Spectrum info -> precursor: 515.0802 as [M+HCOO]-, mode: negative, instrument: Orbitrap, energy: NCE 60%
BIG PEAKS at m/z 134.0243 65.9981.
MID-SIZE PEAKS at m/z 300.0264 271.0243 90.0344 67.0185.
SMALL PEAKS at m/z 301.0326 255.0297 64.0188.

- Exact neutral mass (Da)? 470.0814
- What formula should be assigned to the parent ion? C21H13F6N4O5-
- Fragment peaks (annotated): 134.0243 C7H4NO2-, 90.0344 C6H4N-, 65.9981 C3NO-
- m/z 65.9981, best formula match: C3NO-
- Anyone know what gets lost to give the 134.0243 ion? C14H9F6N3O3
- Proposed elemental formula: C20H12F6N4O3
- What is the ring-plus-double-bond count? 14
- Groups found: amide; benzene ring; furan; pyrazole; trifluoromethyl
- Identify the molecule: Ceapin-A7
- What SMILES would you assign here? O=C(Nc1cnn(Cc2ccc(C(F)(F)F)cc2C(F)(F)F)c1)c1cc(-c2ccco2)on1
